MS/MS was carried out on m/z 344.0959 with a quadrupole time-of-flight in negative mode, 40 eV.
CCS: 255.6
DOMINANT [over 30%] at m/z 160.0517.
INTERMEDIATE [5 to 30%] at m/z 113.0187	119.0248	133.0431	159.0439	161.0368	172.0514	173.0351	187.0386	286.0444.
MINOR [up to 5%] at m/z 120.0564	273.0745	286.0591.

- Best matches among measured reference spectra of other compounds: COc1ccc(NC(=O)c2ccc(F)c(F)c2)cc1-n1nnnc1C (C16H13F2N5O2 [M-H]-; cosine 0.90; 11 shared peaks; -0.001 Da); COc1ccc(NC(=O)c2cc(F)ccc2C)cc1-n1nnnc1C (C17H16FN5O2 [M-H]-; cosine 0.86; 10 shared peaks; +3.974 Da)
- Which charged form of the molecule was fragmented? [M-H]-
- MolecularFormula: C16H13F2N5O2
- What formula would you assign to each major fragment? 172.0514 C9H6N3O-, 160.0517 C8H6N3O-
- Going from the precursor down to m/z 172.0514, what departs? C7H6F2N2O
- Resolved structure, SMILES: COc1ccc(NC(=O)c2cc(F)cc(F)c2)cc1-n1nnnc1C
